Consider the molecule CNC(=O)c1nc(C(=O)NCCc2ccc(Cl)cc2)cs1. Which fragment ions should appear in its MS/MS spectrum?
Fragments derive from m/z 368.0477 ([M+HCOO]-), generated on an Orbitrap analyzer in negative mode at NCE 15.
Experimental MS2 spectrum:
m/z 44.998[999],265.020[399] "C12H10ClN2OS-",322.041[327] "C14H13ClN3O2S-"
